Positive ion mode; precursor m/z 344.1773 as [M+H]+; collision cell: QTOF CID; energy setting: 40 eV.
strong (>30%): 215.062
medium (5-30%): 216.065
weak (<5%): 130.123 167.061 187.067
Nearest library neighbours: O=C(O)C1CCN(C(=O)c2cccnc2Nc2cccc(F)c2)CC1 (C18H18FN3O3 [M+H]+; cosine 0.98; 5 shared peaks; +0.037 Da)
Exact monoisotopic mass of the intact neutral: 343.1696
Empirical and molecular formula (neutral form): C19H22FN3O2
Label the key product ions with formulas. 215.062 C12H8FN2O+
Loss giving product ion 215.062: C7H15NO
What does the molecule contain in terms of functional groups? amide, aniline nitrogen, benzene ring, pyridine, morpholine, aryl fluoride
Proposed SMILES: CC1CN(C(=O)c2cccnc2Nc2cccc(F)c2)CC(C)(C)O1
